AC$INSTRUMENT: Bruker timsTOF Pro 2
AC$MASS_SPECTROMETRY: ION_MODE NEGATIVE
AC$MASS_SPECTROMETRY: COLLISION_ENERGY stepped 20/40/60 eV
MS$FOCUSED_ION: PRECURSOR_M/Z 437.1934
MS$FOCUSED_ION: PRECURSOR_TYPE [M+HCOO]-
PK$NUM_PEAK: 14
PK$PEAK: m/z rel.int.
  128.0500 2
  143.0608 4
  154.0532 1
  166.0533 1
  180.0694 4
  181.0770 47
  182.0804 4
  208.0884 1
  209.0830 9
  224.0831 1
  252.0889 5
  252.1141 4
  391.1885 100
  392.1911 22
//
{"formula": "C21H24N6O2", "rdbe": "13", "groups": "amide, benzene ring, pyridine", "smiles": "Cc1c(C(=O)NCCC(=O)NC2CCCC2)nnn1-c1cccc2ncccc12"}
